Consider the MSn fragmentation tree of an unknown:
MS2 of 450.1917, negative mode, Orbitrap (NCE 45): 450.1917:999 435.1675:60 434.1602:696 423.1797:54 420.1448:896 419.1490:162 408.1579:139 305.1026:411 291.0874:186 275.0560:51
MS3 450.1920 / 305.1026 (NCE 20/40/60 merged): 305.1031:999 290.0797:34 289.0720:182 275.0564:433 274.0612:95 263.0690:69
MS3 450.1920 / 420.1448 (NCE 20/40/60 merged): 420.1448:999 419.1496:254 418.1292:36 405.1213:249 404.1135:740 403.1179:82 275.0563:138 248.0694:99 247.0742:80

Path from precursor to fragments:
C27H24N5O2-, minus C10H11N gives C17H13N4O2-
C27H24N5O2-, minus C2H6 gives C25H18N5O2-
Q: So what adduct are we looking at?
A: [M-H]-
Q: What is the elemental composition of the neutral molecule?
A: C27H25N5O2
Q: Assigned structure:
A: COc1ccc2c(Nc3cc(NC(=O)c4cccc(C(C)(C)C#N)c4)ccc3C)ncnc2c1
